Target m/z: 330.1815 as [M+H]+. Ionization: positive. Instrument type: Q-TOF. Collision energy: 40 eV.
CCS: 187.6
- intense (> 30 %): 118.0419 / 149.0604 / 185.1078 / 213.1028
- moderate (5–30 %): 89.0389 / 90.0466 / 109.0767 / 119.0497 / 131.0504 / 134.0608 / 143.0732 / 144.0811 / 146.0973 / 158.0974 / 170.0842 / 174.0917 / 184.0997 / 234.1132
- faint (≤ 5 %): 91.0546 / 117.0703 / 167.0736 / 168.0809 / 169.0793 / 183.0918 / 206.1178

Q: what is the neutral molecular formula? C18H23N3O3. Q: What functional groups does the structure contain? ester, amide, methoxy, benzene ring, pyrazole. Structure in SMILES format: C(=O)(NC(C)(C)C(=O)OC)c1cccc(Cn2nc(C)cc2C)c1.
